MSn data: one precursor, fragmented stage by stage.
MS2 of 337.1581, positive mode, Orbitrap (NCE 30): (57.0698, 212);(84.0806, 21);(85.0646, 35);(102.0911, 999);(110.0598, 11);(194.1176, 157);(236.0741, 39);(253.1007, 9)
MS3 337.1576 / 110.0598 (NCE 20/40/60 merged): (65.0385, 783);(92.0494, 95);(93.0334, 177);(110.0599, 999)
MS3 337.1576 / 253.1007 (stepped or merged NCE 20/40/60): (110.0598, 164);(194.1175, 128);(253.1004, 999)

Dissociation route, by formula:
C17H25N2O3S+, minus C11H17NO2S gives C6H8NO+
C17H25N2O3S+, minus C5H8O gives C12H17N2O2S+
{"adduct": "[M+H]+", "formula": "C17H24N2O3S", "smiles": "CC(C)(C)C(=O)NC(=S)Nc1ccc(OCC2CCCO2)cc1"}
